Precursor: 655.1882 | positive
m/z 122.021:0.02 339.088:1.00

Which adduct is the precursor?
[2M+Na]+
Which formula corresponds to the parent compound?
C15H16N4O2S
Which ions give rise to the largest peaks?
339.088 C15H16N4NaO2S+
Annotation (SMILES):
C(C)(=O)NCC(=O)Nc1nnc(C2(c3ccccc3)CC2)s1
Instrument:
Bruker timsTOF Pro 2
Which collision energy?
40 eV
Collision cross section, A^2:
293.5
